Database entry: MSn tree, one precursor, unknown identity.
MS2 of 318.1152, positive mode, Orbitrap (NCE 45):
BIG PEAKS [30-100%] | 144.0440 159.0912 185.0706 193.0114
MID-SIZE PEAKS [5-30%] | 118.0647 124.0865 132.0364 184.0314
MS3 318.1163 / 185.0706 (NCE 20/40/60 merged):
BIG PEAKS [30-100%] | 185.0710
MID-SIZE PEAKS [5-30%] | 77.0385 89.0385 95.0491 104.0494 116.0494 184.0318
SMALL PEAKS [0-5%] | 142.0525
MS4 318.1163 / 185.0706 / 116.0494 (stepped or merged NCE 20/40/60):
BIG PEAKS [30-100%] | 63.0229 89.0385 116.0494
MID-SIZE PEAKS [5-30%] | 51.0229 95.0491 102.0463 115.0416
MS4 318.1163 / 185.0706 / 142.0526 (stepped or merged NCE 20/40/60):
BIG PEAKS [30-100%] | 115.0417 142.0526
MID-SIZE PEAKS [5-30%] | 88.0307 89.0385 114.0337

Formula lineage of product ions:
C15H14F2N5O+, minus C4H5F2N3 gives C11H9N2O+, minus C2H3O gives C9H6N2+
Which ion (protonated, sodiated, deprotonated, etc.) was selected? [M+H]+
Neutral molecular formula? C15H13F2N5O
Elucidated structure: Cc1nn(-c2ccccc2)cc1C(=O)Nc1cnn(C(F)F)c1
Title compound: N-[1-(difluoromethyl)-1H-pyrazol-4-yl]-3-methyl-1-phenyl-1H-pyrazole-4-carboxamide
